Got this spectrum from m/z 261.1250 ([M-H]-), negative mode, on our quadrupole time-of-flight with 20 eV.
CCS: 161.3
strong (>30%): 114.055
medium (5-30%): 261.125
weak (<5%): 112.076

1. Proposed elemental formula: C14H18N2O3
2. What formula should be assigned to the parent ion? C14H17N2O3-
3. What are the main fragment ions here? 114.055 C5H8NO2-; 112.076 C6H10NO-
4. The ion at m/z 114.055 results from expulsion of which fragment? C9H9NO
5. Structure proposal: O=C(O)C1CCCN1C(=O)CCCc1ccccn1
